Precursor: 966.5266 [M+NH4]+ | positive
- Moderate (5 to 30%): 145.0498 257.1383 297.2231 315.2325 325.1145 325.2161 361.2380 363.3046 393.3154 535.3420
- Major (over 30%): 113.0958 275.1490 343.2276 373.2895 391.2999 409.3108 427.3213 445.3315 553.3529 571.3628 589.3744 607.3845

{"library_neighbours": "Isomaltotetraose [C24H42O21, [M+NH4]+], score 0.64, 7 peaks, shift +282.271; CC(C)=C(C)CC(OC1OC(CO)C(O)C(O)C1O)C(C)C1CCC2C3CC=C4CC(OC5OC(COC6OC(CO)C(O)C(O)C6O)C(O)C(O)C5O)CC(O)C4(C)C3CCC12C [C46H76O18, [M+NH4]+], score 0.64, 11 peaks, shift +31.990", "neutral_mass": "948.4930", "formula": "C46H76O20", "fragments": "607.3845 C34H55O9+, 571.3628 C34H51O7+, 445.3315 C28H45O4+, 427.3213 C28H43O3+, 409.3108 C28H41O2+", "class": "Steroidal glycosides", "groups": "alcohol, glycoside, epoxide, steroid-type tetracycle", "smiles": "C12(C)CCC3C(C4OC4C4(O)CC(OC5OC(CO)C(OC6OC(CO)C(OC7OC(CO)C(O)C(O)C7O)C(O)C6O)C(O)C5O)CC(O)C34C)C1CCC2C(C)C(O)CC(C)=C(C)C", "instrument": "Orbitrap ID-X", "collision_energy": "NCE 15%"}
